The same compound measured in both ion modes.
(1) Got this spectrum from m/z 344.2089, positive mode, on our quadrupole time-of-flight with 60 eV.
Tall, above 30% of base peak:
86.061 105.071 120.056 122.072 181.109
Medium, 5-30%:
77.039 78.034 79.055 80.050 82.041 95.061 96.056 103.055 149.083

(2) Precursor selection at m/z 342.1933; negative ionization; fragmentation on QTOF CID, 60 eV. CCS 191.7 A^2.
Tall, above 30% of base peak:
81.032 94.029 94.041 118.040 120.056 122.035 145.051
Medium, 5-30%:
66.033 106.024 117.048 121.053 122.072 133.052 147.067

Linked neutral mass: 343.2016 from 344.2089 as [M+H]+; 343.2006 from 342.1933 as [M-H]-
Q: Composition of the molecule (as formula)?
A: C18H25N5O2
Q: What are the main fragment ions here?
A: from the [M+H]+ precursor, 181.109 C8H13N4O+; 122.072 C6H8N3+; 120.056 C6H6N3+; 105.071 C8H9+; 86.061 C4H8NO+
Q: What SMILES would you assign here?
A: COC1CC(c2ncn[nH]2)N(CC(=O)N(C)Cc2ccccc2C)C1
